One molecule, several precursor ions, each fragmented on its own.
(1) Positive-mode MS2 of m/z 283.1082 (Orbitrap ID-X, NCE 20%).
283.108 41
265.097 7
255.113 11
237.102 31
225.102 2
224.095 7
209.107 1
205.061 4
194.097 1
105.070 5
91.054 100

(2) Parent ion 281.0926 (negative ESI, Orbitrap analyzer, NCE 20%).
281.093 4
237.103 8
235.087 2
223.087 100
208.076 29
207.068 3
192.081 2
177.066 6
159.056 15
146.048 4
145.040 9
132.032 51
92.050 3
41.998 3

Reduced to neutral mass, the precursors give 282.1009 from 283.1082 as [M+H]+; 282.0999 from 281.0926 as [M-H]-.
Question: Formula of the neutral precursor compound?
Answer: C16H14N2O3
Question: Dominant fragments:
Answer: from the [M+H]+ precursor, 265.097 C16H13N2O2+; 255.113 C15H15N2O2+; 237.102 C15H13N2O+; 224.095 C14H12N2O+; 91.054 C7H7+
Question: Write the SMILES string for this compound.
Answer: C(c1ccccc1)n1nc(OCC(=O)O)c2ccccc21
Question: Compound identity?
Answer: bendazac
